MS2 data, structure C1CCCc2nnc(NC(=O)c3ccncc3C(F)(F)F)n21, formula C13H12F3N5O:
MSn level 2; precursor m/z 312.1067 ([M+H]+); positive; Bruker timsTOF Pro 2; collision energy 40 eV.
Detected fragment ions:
m/z = 123.030 146.022 148.037 151.031 165.078 174.017 202.042 272.095
rel. int. = 12 31 48 12 97 35 16 100
label = [C4H3N4O+] [C6H3F3N+] [C6H5F3N+] [C7H4FN2O+] [C7H9N4O+] [C7H3F3NO+] - [C13H11FN5O+]
